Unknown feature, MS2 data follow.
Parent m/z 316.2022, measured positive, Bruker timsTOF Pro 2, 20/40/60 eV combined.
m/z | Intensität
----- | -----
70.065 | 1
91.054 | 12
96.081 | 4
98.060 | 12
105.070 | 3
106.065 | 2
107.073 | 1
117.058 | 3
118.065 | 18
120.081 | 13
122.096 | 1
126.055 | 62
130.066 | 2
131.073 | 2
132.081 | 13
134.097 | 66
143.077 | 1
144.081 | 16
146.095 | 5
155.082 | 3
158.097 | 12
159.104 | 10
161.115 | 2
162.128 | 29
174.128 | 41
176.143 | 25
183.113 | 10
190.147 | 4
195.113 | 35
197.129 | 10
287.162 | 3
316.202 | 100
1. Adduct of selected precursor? [M+H]+
2. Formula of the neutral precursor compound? C18H25N3O2
3. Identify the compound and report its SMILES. CCC1CN(C)c2ccccc2CN1CCN1C(=O)CCC1=O
